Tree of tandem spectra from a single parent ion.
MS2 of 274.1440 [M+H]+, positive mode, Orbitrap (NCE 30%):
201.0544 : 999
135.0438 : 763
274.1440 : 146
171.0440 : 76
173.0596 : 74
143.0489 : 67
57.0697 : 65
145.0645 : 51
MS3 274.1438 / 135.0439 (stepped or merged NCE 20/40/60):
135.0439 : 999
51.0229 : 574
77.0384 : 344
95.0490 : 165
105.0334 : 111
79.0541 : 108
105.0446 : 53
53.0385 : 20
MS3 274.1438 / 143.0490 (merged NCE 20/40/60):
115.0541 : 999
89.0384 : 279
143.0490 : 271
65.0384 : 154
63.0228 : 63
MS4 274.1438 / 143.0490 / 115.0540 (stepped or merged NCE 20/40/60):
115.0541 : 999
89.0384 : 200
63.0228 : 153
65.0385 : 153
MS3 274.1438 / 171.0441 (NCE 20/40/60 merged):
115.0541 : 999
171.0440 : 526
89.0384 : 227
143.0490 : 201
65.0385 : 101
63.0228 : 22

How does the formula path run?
C16H20NO3+, minus C8H13NO gives C8H7O2+
C16H20NO3+, minus C6H13NO2 gives C10H7O+, minus CO gives C9H7+
C16H20NO3+, minus C5H13NO gives C11H7O2+
formula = C16H19NO3
class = Organoheterocyclic compounds > Benzodioxoles
np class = Shikimates and Phenylpropanoids > Phenylpropanoids (C6-C3)
smiles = CC(C)CNC(=O)C=CC=Cc1ccc2c(c1)OCO2
name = Piperlonguminine
main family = Piperaceae
